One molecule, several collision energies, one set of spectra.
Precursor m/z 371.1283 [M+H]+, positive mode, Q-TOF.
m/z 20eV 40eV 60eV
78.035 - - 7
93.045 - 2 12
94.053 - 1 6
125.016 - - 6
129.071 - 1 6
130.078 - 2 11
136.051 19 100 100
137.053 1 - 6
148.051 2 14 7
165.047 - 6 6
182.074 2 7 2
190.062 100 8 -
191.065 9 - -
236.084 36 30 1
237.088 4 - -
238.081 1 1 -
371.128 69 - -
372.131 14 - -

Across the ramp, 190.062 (C9H8N3O2+) is the base peak at the low end and 136.051 (C6H6N3O+) at the high end.
FORMULA: C19H19ClN4O2
SMILES: O=C(CCn1nc2ccccn2c1=O)N1CCC(c2ccc(Cl)cc2)C1
